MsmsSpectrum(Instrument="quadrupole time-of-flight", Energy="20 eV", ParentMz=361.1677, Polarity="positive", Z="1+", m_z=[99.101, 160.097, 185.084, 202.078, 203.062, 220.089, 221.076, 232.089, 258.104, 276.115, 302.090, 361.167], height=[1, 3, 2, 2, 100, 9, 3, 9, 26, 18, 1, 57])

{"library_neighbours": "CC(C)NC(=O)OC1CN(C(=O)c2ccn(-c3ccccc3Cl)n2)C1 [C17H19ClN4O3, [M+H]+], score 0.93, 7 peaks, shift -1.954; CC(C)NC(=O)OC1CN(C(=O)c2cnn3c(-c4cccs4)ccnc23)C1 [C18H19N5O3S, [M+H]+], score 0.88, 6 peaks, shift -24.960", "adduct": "[M+H]+", "candidate_formulas": "C13H24F4N4OS (-0.8 ppm), C18H21FN4O3 (+1.8 ppm), C14H25F4N2O2P (+4.0 ppm), C13H22ClFN8O (+4.2 ppm); 76 CHNOPSFCl formulas within 10 ppm", "formula": "C18H21FN4O3", "smiles": "Cc1cc(C(=O)N2CC(OC(=O)NC(C)C)C2)nn1-c1ccc(F)cc1", "name": "1-[1-(4-fluorophenyl)-5-methyl-1H-pyrazole-3-carbonyl]azetidin-3-yl N-(propan-2-yl)carbamate"}
